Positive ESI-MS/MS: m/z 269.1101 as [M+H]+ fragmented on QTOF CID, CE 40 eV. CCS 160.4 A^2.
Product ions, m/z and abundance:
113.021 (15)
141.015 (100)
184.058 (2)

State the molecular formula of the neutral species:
C13H14F2N2O2
Formula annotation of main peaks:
141.015 C7H3F2O+, 113.021 C6H3F2+
Best-matching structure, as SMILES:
CC(=O)N1CCN(C(=O)c2ccc(F)cc2F)CC1
